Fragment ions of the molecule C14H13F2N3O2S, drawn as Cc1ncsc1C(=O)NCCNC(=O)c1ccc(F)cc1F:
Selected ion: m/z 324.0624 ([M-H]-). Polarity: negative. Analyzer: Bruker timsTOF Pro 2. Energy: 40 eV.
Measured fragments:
70.9969:1000; 93.0152:353; 98.0075:635; 113.0203:149; 120.0253:138; 134.0402:282; 135.0360:259; 136.0186:81; 141.0441:40; 161.0501:52; 185.0355:130; 205.0418:866
CCS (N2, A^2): 170.8
